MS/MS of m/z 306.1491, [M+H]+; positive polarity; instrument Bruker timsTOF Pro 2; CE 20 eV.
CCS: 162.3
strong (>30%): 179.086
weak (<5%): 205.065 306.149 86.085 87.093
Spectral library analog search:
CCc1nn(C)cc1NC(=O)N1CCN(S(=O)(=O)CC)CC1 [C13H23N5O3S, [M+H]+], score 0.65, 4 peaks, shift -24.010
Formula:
C12H23N3O4S
The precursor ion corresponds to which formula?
C12H24N3O4S+
How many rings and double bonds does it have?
3
What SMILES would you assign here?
CCS(=O)(=O)N1CCN(C(=O)NC2CCOCC2)CC1
Known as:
4-(ethanesulfonyl)-N-(oxan-4-yl)piperazine-1-carboxamide
